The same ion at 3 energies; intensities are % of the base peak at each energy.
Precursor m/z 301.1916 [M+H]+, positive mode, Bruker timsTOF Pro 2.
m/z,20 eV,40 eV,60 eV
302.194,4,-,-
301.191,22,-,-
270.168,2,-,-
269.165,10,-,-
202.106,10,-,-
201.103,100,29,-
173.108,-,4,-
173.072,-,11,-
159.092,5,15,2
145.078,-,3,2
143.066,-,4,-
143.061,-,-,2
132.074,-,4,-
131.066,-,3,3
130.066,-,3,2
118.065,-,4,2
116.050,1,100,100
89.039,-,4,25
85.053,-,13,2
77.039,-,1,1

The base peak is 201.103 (C12H13N2O+) when the collision energy is low and 116.050 (C8H6N+) when it is high.
{"formula": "C18H24N2O2", "smiles": "COC1CCCC1C1COCCN1Cc1ccccc1C#N", "name": "2-{[3-(2-methoxycyclopentyl)morpholin-4-yl]methyl}benzonitrile"}
